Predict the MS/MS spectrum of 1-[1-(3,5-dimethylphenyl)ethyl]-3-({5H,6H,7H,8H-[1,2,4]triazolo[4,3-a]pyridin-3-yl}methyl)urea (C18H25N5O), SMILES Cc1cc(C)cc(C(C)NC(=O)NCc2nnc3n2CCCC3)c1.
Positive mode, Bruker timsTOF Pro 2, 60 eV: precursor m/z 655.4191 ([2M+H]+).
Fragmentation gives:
124.089	6
133.102	12
134.073	3
136.089	34
153.114	100
154.111	4
179.093	56
196.119	40
328.213	28
Ion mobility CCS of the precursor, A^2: 253.9
